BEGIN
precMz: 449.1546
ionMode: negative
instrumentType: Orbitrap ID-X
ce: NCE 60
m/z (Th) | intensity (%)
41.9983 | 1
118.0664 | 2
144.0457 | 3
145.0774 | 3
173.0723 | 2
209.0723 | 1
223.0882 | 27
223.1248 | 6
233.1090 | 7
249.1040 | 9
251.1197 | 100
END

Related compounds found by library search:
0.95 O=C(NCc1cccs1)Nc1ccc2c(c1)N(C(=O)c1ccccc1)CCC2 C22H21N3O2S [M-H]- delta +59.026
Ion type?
[M-H]-
exact_mass_neutral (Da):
450.1613
Suggest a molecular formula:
C25H26N2O4S
Note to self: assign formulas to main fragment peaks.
251.1197 C16H15N2O-, 249.1040 C16H13N2O-, 223.0882 C14H11N2O-
Best-matching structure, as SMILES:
c1cccc(C(=O)N2CCCc3ccc(NS(=O)(=O)CCc4ccc(OC)cc4)cc32)c1
